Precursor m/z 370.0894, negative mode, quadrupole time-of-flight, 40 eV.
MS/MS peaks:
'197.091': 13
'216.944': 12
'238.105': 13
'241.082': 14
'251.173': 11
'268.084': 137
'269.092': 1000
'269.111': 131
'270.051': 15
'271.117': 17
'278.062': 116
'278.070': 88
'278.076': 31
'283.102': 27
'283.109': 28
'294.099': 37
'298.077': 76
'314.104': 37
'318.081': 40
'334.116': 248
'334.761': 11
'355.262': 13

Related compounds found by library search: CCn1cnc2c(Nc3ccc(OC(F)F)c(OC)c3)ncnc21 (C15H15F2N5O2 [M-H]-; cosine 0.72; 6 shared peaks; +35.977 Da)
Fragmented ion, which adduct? [M+Cl]-
Which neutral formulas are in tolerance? C9H21Cl2F2N7 (-1.1 ppm), C12H16F3N5O3 (-1.6 ppm), C15H15F2N5O2 (+1.8 ppm), C16H24Cl2FNO (-5.7 ppm), C9H20ClF2N5O4 (+8.4 ppm); 60 CHNOPSFCl formulas within 10 ppm
Which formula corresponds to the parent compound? C15H15F2N5O2
Fragment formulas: 318.081 C14H10F2N5O2-; 314.104 C15H13FN5O2-; 294.099 C15H12N5O2-; 269.092 C13H11N5O2-; 268.084 C13H10N5O2-
What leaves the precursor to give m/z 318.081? CH5Cl
Please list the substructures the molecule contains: methoxy, aniline nitrogen, benzene ring, pyrazole, pyrimidine
Enter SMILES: COc1cc(Nc2nc(C)nc3c2cnn3C)ccc1OC(F)F
Assigned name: N-[4-(difluoromethoxy)-3-methoxyphenyl]-1,6-dimethyl-1H-pyrazolo[3,4-d]pyrimidin-4-amine
